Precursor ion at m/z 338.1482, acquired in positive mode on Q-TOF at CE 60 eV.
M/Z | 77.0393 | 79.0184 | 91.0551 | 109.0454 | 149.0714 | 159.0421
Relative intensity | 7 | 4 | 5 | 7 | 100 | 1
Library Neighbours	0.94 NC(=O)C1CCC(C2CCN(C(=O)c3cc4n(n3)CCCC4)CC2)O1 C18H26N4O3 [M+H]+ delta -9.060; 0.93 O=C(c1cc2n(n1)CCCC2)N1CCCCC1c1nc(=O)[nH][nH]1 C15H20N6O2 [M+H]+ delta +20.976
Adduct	[M+H]+
Neutral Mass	337.1402
Candidate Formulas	C13H20N7O2P (-2.0 ppm), C17H18F3N3O (+2.2 ppm), C13H25FN3O2PS (+6.0 ppm), C13H25Cl2N5O (-8.0 ppm); 48 CHNOPSFCl formulas within 10 ppm
Formula	C17H18F3N3O
Fragments	149.0714 C8H9N2O+
Smiles	CN(C(=O)c1cc2n(n1)CCCC2)C(c1ccccc1)C(F)(F)F
